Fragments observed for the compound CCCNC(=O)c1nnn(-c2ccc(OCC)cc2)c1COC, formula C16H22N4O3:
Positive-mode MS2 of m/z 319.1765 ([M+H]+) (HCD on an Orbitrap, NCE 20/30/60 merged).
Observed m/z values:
- m 5 to 30%: 172.039	200.071	319.177
- s over 30%: 144.044	146.060	174.055	174.091	202.086	287.151
